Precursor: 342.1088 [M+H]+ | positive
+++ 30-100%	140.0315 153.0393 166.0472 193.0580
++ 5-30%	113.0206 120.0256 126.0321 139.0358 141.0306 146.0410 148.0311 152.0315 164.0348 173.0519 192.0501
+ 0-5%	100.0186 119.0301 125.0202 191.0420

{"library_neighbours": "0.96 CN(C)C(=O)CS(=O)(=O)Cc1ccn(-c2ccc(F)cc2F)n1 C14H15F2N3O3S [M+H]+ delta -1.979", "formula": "C15H17F2N3O2S", "rdbe": "8", "smiles": "CN(Cc1ccn(-c2ccc(F)cc2F)n1)C1CCS(=O)(=O)C1", "instrument": "Bruker timsTOF Pro 2", "collision_energy": "60 eV", "ccs": "174.8"}
